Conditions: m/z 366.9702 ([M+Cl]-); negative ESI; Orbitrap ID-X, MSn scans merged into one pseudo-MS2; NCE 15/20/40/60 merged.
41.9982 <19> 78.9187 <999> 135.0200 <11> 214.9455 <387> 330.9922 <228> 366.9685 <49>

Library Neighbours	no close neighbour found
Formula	C11H13BrN2O5
Precursor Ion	C11H13BrClN2O5-
Rdbe	6
Smiles	O=c1[nH]c(=O)n(C2CC(O)C(CO)O2)cc1C=CBr
Name	Brivudine
